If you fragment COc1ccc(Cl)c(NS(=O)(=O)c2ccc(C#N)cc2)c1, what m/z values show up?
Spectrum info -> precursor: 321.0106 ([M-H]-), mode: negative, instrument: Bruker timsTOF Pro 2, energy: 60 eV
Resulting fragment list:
(65.998,28) / (102.035,1000) [C7H4N-] / (105.022,446) / (118.030,859) [C7H4NO-] / (140.999,476) / (142.030,272) / (156.022,86) [C7H7ClNO-] / (165.046,166) / (177.046,792) / (178.054,424) / (179.037,43) / (205.042,626) / (241.013,21)
